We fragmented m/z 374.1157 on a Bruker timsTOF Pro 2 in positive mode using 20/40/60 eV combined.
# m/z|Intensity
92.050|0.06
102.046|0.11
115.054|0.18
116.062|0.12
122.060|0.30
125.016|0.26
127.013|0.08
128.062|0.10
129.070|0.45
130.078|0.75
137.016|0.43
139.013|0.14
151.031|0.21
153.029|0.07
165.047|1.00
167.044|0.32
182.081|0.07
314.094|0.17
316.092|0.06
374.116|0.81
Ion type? [M+H]+. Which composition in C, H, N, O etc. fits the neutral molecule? C20H20ClNO4. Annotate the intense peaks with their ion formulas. 165.047 C10H10Cl+; 137.016 C8H6Cl+; 130.078 C10H10+; 129.070 C10H9+; 122.060 C7H8NO+. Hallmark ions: 125.016 = chlorobenzyl. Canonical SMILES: COC(=O)COc1cccc(NC(=O)C2(c3cccc(Cl)c3)CCC2)c1.
